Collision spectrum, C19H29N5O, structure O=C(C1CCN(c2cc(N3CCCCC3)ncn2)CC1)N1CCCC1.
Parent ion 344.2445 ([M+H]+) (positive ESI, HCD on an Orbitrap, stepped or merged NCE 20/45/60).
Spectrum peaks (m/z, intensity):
tall: 191.1291 [C10H15N4+] 245.1761 [C14H21N4+] 273.1712 [C15H21N4O+] 344.2441 [C19H30N5O+]
medium: 72.0806 [C4H10N+] 106.0650 [C7H8N+] 134.0599 [C8H8NO+] 166.1227 [C10H16NO+] 217.1449 [C12H17N4+] 243.1604 [C14H19N4+]
short: 98.0598 [C5H8NO+] 124.0754 [C7H10NO+] 137.0345 163.1104 [C9H13N3+] 179.1292 [C9H15N4+] 189.1134 [C10H13N4+] 244.1683 255.1607 [C15H19N4+]
